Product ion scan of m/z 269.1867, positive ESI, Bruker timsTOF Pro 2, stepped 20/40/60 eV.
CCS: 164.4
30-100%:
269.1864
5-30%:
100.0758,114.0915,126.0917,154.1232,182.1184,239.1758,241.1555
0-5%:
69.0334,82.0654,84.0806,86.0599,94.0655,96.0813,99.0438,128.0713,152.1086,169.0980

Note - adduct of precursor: [M+H]+
Neutral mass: 268.1787
Precursor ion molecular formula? C14H25N2O3+
Looking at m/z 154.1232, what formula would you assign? C9H16NO+
Based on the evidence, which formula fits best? C14H24N2O3
How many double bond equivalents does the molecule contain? 4
Which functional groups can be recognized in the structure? amide, tertiary amine, morpholine, pyrrolidine
Write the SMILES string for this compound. CC1C(N2CCOCC2)CCN1C(=O)C1(C)COC1
